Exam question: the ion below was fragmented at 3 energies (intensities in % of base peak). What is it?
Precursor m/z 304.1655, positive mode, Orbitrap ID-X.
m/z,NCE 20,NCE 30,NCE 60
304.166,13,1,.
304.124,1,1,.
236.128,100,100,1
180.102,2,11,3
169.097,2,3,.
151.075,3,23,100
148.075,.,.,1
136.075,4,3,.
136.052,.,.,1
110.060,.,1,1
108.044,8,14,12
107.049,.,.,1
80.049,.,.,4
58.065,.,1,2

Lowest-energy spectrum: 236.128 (C13H18NO3+) on top. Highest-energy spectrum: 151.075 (C9H11O2+) on top.
How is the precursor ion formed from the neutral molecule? [M+H]+. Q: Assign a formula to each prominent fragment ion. 236.128 C13H18NO3+; 180.102 C10H14NO2+; 151.075 C9H11O2+. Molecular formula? C16H21N3O3. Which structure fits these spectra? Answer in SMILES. COc1ccc(CC(=O)NCCCn2ccnc2)cc1OC. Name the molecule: 2-(3,4-dimethoxyphenyl)-N-[3-(1H-imidazol-1-yl)propyl]acetamide.
